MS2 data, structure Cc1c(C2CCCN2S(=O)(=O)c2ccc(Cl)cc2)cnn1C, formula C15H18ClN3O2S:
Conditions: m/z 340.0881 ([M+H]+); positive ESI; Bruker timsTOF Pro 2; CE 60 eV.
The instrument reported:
major, above 30% of base peak: 111.0003
moderate, 5-30%: 122.0720; 123.0924; 136.0876; 75.0231; 109.0767; 82.0653
